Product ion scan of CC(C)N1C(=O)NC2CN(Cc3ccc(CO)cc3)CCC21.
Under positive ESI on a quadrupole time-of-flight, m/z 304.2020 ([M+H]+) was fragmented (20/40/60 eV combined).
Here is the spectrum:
77.039 604
91.055 556
93.071 555
121.065 999
142.098 48
184.145 268
286.192 245
304.203 991
CCS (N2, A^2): 176.4
